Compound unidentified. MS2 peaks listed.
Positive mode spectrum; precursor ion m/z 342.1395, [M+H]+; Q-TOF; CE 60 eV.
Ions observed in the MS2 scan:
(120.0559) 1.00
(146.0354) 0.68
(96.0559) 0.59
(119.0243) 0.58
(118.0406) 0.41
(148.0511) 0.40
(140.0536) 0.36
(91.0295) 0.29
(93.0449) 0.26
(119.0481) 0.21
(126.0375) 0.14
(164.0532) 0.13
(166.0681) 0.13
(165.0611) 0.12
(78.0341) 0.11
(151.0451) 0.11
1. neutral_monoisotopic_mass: 341.1310
2. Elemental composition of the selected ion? C17H20N5OS+
3. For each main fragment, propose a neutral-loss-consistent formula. 146.0354 C7H4N3O+; 120.0559 C6H6N3+; 118.0406 C6H4N3+
4. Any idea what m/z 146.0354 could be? C7H4N3O+
5. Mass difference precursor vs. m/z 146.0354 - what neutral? C10H16N2S
6. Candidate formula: C17H19N5OS
7. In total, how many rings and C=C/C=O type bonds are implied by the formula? 11
8. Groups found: amide; pyridine; piperidine; thiazole
9. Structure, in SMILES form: CCc1csc(C2CCCN(C(=O)c3ccc4nncn4c3)C2)n1
